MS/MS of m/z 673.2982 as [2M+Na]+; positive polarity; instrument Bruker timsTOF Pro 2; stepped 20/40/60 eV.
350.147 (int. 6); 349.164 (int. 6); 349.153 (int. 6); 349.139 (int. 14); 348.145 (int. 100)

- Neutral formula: C17H19N5O2
- Rings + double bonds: 11
